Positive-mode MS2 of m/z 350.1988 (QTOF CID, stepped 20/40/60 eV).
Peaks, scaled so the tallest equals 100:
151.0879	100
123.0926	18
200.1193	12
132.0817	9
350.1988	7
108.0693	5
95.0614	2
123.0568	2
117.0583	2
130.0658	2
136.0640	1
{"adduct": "[M+H]+", "neutral_mass": "349.1903", "precursor_ion": "C20H24N5O+", "fragments": "200.1193 C12H14N3+; 151.0879 C8H11N2O+; 132.0817 C9H10N+; 123.0926 C7H11N2+; 108.0693 C6H8N2+", "formula": "C20H23N5O", "groups": "amide; benzene ring; pyrazole", "smiles": "c1ccc2c(c1)N(C(=O)Cc1cc(CC)nn1C)CC(n1cccn1)C2"}
